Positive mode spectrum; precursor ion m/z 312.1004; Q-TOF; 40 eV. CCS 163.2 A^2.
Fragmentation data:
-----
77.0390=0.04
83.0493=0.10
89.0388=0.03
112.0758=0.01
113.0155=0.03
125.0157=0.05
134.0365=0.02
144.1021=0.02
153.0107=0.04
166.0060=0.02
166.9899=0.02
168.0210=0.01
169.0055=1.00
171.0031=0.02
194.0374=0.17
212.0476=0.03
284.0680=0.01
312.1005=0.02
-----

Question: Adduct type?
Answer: [M+H]+
Question: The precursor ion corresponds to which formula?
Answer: C15H19ClNO4+
Question: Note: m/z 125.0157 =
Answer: C7H6Cl+
Question: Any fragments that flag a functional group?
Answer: 125.0157 = chlorobenzyl, 77.0390 = phenyl
Question: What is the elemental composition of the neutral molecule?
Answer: C15H18ClNO4
Question: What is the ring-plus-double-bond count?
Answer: 7
Question: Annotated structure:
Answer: c1(Cl)cccc(C(=O)O)c1CN1CCOCC12CCOC2
